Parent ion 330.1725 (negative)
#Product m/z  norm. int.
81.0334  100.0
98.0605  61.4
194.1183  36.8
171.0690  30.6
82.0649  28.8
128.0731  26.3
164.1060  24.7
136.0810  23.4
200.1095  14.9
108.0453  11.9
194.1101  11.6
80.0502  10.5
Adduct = [M-H]-
Formula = C19H25NO4
Fragments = 194.1183 C11H16NO2-; 98.0605 C5H8NO-; 81.0334 C5H5O-
Rdbe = 8
Smiles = Cc1cccc(C2(NC(=O)C3CC(C)C(C(=O)O)O3)CCCC2)c1
Instrument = Bruker timsTOF Pro 2
Collision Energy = 60 eV
Ccs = 192.1
